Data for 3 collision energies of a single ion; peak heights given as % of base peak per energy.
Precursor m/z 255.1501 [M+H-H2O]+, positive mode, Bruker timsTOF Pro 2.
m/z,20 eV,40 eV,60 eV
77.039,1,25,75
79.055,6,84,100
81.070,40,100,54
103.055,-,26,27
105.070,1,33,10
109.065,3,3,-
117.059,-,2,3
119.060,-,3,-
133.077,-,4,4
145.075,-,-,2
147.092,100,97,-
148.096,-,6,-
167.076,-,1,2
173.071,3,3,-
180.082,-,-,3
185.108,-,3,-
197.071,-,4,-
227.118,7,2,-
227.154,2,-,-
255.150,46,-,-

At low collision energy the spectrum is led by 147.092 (C9H11N2+); at high energy, 79.055 (C6H7+) takes over.
Q: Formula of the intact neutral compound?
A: C16H20N2O2
Q: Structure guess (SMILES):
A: CCc1ccc(-c2noc(CC3(O)CCCC3)n2)cc1
